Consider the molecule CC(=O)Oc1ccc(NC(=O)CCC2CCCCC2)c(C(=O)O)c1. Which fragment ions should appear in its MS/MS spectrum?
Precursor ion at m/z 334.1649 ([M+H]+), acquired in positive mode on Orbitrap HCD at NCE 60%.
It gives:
Strong	136.039
Medium	93.070,79.054,108.044,121.101,178.050,69.070,67.054,95.085,55.054
Weak	81.033
